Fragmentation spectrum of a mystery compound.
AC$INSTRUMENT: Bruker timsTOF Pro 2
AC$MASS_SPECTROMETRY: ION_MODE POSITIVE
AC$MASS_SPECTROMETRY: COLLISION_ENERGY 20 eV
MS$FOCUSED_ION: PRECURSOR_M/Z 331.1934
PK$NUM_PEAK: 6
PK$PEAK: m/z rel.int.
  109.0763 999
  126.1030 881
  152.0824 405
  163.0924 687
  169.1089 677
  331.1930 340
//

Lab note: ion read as [M+H]+, so M = 331.1934 - 1.0073 = 330.1861 Da.
formula_candidates=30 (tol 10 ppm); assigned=C18H23FN4O; error=+1.6 ppm; rdbe=9
Going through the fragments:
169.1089 C7H13N4O+, loss of C11H11F
163.0924 C11H12F+, loss of C7H12N4O
152.0824 C7H10N3O+, loss of C11H14FN
126.1030 C6H12N3+, loss of C12H12FNO
109.0763 C6H9N2+, loss of C12H15FN2O
Candidate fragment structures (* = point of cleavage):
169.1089 *NC(=O)NCCc1cnn(C)c1
163.0924 *C1c2cccc(F)c2CCC1C
152.0824 *C(=O)NCCc1cnn(C)c1
126.1030 *NCCc1cnn(C)c1
The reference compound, CC1CCc2c(F)cccc2C1NC(=O)NCCc1cnn(C)c1, has the formula C18H23FN4O.
